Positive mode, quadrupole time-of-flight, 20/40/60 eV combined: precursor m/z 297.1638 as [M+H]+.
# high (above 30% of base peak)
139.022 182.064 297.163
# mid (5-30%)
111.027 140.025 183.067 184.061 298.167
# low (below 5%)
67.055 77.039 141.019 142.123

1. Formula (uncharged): C15H24N2O2S
2. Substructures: amide; methoxy; tertiary amine; piperidine; thiophene
3. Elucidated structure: COC1CCN(CCNC(=O)c2cc(C)sc2C)CC1
